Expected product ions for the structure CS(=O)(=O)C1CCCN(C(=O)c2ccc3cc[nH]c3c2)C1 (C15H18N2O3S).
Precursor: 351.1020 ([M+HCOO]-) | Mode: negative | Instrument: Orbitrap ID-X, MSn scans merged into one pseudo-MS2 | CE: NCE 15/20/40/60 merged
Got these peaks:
ProductMz	41.9984	44.9977	63.9623	78.9857	114.0351	115.0429	116.0507	171.0563	185.0719	197.0719	225.1033	243.1138	305.0965
rel. int.	5	4	36	75	2	19	4	11	5	3	47	3	100
assignment	CNO-	-	O2S-	CH3O2S-	C8H4N-	C8H5N-	C8H6N-	C10H7N2O-	C11H9N2O-	C12H9N2O-	C14H13N2O-	-	C15H17N2O3S-
